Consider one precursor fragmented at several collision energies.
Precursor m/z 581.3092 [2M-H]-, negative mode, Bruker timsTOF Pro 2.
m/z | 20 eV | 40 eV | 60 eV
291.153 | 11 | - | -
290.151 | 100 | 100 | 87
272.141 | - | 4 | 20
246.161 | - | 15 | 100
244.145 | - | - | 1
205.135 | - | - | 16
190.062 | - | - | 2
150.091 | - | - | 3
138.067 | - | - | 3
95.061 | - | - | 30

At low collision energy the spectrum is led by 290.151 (C15H20N3O3-); at high energy, 246.161 (C14H20N3O-) takes over.
Neutral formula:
C15H21N3O3
Inferred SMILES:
Cc1nn(C)cc1C(=O)N1C(C(=O)O)CC2CCCCC21
Putative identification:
1-(1,3-dimethyl-1H-pyrazole-4-carbonyl)-octahydro-1H-indole-2-carboxylic acid
